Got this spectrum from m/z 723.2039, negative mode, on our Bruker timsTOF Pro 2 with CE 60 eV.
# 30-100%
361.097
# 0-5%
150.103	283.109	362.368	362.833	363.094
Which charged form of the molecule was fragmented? [2M-H]-. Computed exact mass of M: 362.1049. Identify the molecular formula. C16H18N4O4S. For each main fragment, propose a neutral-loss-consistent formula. 150.103 C8H12N3-. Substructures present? sulfonamide; benzene ring; pyrimidine. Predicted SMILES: Cn1c(=O)oc2cc(S(=O)(=O)Nc3cnc(C(C)(C)C)nc3)ccc21.
